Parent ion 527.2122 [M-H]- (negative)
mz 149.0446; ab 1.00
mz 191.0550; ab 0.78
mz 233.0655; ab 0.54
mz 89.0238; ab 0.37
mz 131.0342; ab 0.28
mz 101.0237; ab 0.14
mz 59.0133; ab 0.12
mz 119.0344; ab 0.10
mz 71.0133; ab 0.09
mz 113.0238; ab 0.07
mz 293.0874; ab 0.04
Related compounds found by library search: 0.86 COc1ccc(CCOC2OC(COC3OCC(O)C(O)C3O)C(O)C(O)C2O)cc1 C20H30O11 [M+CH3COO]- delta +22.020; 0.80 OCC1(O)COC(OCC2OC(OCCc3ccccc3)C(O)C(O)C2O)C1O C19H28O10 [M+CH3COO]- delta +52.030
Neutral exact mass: 528.2207
What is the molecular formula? C25H36O12
Identify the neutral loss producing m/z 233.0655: C16H22O5
Groups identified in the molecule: alcohol; glycoside; alkyne
Name: Coreoside b
Tentative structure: OCC=CC#CC#CC=CCCC(CCO)OC1OC(CO)C(O)C(O)C1OC1OCC(O)C(O)C1O
Which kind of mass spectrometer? Orbitrap ID-X
Which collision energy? 20% (normalized)
